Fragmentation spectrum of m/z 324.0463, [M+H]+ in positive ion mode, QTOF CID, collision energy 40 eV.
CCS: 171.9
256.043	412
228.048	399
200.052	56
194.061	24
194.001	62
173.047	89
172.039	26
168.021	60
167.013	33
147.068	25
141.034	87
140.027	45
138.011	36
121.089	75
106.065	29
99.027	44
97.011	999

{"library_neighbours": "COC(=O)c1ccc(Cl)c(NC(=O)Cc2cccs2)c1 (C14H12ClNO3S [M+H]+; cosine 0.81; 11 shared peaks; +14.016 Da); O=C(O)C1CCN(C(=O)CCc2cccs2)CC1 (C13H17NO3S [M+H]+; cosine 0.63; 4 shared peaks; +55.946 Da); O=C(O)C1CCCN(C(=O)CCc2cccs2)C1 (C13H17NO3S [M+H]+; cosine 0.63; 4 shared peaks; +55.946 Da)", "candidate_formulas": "C15H14ClNO3S (+2.3 ppm), C7H18ClN3O5S2 (+4.3 ppm), C8H15ClFNO9 (-9.0 ppm), C15H11ClFNO4 (+9.2 ppm); 89 CHNOPSFCl formulas within 10 ppm", "formula": "C15H14ClNO3S", "smiles": "COC(=O)c1ccc(Cl)c(NC(=O)Cc2ccsc2)c1C"}
